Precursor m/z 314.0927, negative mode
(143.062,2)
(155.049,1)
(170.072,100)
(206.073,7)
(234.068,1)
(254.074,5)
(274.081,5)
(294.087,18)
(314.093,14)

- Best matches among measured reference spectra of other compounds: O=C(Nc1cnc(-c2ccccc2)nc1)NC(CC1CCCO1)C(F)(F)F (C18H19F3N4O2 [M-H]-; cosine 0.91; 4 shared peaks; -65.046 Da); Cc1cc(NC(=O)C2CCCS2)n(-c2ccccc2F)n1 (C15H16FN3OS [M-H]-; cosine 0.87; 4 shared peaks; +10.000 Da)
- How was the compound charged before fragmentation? [M-H]-
- What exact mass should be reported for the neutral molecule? 315.0995
- Which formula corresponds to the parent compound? C14H13F4N3O
- Resolved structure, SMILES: Cc1cc(NC(=O)CCC(F)(F)F)n(-c2ccccc2F)n1
- Instrument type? Bruker timsTOF Pro 2
- Which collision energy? 20 eV
- Collision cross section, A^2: 168.4
